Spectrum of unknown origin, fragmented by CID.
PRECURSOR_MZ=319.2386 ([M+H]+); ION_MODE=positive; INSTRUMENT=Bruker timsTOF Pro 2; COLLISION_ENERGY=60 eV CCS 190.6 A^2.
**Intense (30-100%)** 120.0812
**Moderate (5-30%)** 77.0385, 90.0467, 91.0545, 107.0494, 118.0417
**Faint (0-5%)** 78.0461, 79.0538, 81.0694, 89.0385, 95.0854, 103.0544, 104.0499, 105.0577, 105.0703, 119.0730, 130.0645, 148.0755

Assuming [M+H]+, what neutral mass results? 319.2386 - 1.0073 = 318.2313 Da.
Formula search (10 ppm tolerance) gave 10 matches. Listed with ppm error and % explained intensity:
C19H30N2O2 +1.9 ppm, 97%
C12H27FN8O +6.7 ppm, 19%
C14H28F2N6 -9.5 ppm, 14%
With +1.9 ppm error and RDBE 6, C19H30N2O2 fits the fragments better than the alternatives.
Explaining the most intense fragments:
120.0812 C8H10N+, loss of C11H21NO2
118.0417 C8H6O+, loss of C11H25N2O
107.0494 C7H7O+, loss of C12H24N2O
91.0545 C7H7+, loss of C12H24N2O2; benzyl/tropylium
90.0467 C7H6+, loss of C12H25N2O2
Fragments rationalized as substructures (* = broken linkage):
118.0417 *Cc1ccc(C(*)=O)cc1
107.0494 *C(=O)c1ccc(*)cc1
91.0545 *Cc1ccc(*)cc1
90.0467 *Cc1ccc(*)cc1
Candidate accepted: CCC(CC)C1CC(NCc2ccc(C(=O)NC)cc2)CCO1, C19H30N2O2.
